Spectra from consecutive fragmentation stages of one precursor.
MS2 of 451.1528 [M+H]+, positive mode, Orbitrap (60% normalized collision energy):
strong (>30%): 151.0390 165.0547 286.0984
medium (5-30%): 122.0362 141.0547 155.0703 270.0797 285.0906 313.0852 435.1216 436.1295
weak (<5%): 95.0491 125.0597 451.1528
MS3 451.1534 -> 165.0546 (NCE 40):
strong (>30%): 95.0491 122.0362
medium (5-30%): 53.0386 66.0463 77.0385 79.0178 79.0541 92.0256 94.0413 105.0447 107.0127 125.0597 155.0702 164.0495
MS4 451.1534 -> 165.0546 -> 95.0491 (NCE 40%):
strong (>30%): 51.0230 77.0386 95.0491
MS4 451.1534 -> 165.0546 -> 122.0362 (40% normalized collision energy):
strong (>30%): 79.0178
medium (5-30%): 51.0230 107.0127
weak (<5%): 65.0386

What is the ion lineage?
C24H24ClN4O3+ -(C15H15ClN4)-> C9H9O3+ -(C3H2O2)-> C6H7O+
C24H24ClN4O3+ -(C15H15ClN4)-> C9H9O3+ -(C2H3O)-> C7H6O2+
Chemical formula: C24H23ClN4O3. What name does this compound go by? HhAntag. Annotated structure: COc1cc(OC)cc(C(=O)Nc2ccc(Cl)c(-c3nc4ccc(N(C)C)cc4[nH]3)c2)c1.
